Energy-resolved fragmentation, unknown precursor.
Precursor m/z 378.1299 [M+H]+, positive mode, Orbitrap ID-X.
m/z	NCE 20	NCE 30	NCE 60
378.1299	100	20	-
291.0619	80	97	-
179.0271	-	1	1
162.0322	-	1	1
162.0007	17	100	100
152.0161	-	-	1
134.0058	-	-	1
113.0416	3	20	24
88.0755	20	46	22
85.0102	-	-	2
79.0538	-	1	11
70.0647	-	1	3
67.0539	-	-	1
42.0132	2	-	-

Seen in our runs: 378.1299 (C18H24N3O2S2+) tops the low-energy scan, 162.0007 (C8H4NOS+) tops the high-energy scan.
- Composition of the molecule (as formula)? C18H23N3O2S2
- Best-matching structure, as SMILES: O=C(NCC1(N2CCOCC2)CCSCC1)c1ccc2ncsc2c1
